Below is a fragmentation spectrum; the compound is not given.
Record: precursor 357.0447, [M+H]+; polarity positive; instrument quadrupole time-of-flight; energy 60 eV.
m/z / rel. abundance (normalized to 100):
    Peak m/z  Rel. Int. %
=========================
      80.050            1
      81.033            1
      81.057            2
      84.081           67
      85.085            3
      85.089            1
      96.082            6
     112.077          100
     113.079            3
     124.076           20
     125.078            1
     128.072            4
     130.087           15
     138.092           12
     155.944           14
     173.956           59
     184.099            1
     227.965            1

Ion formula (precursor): C14H18BrN2O4+. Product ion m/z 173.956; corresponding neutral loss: C9H13NO3. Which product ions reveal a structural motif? 84.081 = tetrahydropyridinium (piperidine type). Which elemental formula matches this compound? C14H17BrN2O4. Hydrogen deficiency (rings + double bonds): 7. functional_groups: carboxylic acid; amide; pyridine; piperidine; aryl bromide. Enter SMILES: O=C(O)C1CCCN(C(=O)CCn2cc(Br)ccc2=O)C1.
